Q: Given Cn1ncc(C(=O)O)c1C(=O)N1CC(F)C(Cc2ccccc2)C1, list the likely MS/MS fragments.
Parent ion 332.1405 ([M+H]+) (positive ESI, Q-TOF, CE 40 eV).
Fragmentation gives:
91.055	19
109.040	17
129.072	3
137.035	100	C6H5N2O2+
141.069	6	C11H9+
157.089	3	C11H11N+
164.047	7
206.053	5
